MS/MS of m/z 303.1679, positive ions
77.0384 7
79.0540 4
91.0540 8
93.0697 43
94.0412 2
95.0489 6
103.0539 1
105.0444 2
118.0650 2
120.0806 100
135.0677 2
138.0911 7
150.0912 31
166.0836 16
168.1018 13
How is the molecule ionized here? [M+H]+. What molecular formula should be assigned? C15H21F3N2O. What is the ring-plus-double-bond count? 5. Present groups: methoxy, tertiary amine, pyridine, piperidine, trifluoromethyl. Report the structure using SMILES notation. COc1c(C)cnc(CN2CCC(C(F)(F)F)CC2)c1C. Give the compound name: 4-methoxy-3,5-dimethyl-2-{[4-(trifluoromethyl)piperidin-1-yl]methyl}pyridine. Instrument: Orbitrap ID-X. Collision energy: NCE 60.
